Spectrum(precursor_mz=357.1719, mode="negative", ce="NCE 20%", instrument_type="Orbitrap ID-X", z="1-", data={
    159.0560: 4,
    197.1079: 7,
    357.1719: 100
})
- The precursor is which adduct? [M-H]-
- Proposed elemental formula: C22H22N4O
- Can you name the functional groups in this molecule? amide; nitrile; benzene ring; piperidine; imidazole
- What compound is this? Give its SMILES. Cc1cc(C#N)ccc1C(=O)N1CCC(Cc2nc3ccccc3[nH]2)CC1
